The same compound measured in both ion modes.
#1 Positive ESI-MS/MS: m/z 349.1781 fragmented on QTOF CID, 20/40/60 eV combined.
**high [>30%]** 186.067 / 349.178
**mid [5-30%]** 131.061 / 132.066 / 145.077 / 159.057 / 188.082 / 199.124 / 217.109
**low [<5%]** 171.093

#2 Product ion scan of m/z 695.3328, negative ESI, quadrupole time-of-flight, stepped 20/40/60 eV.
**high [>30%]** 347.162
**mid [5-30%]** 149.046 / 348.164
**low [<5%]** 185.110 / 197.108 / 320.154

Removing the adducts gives 348.1708 from 349.1781 as [M+H]+; 348.1700 from 695.3328 as [2M-H]-.
1. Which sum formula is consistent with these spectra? C19H20N6O
2. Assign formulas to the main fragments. from the [2M-H]- precursor, 347.162 C19H19N6O-, 149.046 C6H5N4O-
3. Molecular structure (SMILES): Cc1noc2ncnc(N3CCC(Cc4nc5ccccc5[nH]4)CC3)c12
